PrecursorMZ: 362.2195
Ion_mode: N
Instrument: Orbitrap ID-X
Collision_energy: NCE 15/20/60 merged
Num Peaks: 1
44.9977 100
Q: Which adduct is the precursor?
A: [M+HCOO]-
Q: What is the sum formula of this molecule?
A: C17H27N5O
Q: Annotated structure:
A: C(C)(C)c1cnn(C)c1CNC1CC(Cn2ccnc2)CC1O
